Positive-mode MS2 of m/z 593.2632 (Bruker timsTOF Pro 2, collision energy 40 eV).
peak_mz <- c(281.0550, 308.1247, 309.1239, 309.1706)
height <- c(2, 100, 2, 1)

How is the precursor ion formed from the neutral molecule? [2M+Na]+. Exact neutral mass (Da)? 285.1365. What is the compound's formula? C17H19NO3.
